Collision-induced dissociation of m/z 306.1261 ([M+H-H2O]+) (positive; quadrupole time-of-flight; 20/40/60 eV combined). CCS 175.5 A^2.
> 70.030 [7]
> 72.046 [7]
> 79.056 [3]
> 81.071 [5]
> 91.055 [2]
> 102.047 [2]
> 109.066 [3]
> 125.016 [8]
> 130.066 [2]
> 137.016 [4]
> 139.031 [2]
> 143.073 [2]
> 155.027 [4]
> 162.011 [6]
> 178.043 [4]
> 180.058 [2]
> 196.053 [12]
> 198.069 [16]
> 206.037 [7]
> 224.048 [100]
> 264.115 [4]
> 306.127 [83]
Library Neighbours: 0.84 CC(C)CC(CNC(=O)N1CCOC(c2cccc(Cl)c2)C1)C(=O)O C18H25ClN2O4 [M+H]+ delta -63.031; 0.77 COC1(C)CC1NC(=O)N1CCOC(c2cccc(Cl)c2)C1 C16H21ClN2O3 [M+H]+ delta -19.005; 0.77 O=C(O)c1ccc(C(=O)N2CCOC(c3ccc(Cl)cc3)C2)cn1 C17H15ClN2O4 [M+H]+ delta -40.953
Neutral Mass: 323.1288
Candidate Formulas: C17H22ClNO3 (+1.8 ppm), C10H18F5N3O3 (+7.9 ppm), C14H21F3NO2P (+9.9 ppm); 42 CHNOPSFCl formulas within 10 ppm
Formula: C17H22ClNO3
Precursor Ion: C17H21ClNO2+
Smiles: CC(O)(CC(=O)N1CCOC(c2ccc(Cl)cc2)C1)C1CC1
